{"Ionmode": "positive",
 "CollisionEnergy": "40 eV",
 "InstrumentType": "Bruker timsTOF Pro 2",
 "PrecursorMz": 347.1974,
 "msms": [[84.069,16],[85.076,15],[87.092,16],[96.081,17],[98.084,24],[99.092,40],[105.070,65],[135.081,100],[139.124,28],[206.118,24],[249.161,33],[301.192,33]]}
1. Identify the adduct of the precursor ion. [M+H]+
2. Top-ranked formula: C19H26N2O4
3. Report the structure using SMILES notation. Cc1cc(C)cc(OCC(=O)N2CCN(C(C(=O)O)C3CC3)CC2)c1
